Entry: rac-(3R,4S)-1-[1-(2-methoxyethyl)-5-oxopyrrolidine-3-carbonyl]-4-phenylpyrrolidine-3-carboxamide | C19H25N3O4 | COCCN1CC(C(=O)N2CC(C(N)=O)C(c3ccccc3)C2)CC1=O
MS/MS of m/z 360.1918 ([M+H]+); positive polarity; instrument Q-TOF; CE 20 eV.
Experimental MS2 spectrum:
88.077 ... 9 = C4H10NO+
191.119 ... 3 = C11H15N2O+
273.124 ... 69 = C15H17N2O3+
328.167 ... 56 = C18H22N3O3+
360.193 ... 100 = C19H26N3O4+
CCS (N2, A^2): 187.3
